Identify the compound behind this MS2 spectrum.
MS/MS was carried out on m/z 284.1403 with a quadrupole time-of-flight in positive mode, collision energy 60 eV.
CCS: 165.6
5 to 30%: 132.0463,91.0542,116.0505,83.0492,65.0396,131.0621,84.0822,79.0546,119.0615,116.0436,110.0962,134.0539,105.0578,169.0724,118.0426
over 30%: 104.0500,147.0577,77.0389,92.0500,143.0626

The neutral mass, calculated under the [M+H]+ assumption, is 284.1403 - 1.0073 = 283.1330 Da.
formula_candidates=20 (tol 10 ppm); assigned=C16H17N3O2; error=+3.3 ppm; rdbe=10
Fragment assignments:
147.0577 C8H7N2O+, loss of C8H11NO
143.0626 C9H7N2+, loss of C7H11NO2
104.0500 C7H6N+, loss of C9H12N2O2
92.0500 C6H6N+, loss of C10H12N2O2
77.0389 C6H5+, loss of C10H13N3O2; phenyl
Annotated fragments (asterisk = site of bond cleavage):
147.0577 *n1ncc(=O)c2ccccc21
Confirmed: N(CC=C)(CC=C)C(=O)Cn1ncc(=O)c2ccccc21 (C16H17N3O2).
